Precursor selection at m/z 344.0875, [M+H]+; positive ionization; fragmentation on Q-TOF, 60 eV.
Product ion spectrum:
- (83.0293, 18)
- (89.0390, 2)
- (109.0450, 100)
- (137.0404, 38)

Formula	C17H14FN3O2S
Smiles	COc1cccc(-c2nsc(NC(=O)c3ccc(F)cc3C)n2)c1
